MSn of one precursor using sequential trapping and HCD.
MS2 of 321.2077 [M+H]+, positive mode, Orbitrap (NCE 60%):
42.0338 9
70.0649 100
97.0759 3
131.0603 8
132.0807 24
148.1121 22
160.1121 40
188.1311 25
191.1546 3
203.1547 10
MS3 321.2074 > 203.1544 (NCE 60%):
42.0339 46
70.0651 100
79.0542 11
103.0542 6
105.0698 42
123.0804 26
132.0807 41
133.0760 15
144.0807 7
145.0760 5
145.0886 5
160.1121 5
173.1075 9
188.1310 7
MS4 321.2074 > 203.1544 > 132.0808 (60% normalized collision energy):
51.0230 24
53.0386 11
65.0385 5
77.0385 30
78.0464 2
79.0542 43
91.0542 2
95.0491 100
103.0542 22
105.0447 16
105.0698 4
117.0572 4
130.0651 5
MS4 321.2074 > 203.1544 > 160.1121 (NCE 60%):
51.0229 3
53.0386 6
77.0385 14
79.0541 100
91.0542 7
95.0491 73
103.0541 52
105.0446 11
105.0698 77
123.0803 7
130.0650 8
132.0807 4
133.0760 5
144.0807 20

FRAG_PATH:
C20H25N4+ -(C7H6N2)-> C13H19N2+ -(C4H9N)-> C9H10N+
C20H25N4+ -(C7H6N2)-> C13H19N2+ -(C2H5N)-> C11H14N+
1. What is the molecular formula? C20H24N4
2. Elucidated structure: c1cccc2nc(CN3CCN(c4ccc(C)c(C)c4)CC3)[nH]c12
